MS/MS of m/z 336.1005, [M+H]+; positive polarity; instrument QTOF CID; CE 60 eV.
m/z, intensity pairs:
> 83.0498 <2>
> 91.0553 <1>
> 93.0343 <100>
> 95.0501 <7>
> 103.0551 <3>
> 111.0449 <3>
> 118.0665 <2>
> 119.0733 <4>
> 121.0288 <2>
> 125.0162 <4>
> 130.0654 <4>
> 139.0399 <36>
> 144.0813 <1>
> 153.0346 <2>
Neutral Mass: 335.0924
Precursor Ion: C17H19ClNO4+
Fragments: 139.0399 C7H7O3+, 130.0654 C9H8N+, 119.0733 C8H9N+, 95.0501 C6H7O+, 93.0343 C6H5O+
Diagnostic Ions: 125.0162 = chlorobenzyl
Formula: C17H18ClNO4
Rdbe: 9
Groups: carboxylic acid, tertiary amine, benzene ring, morpholine, furan, aryl chloride
Smiles: CC(c1ccc(C(=O)O)o1)N1CCOC(c2ccc(Cl)cc2)C1
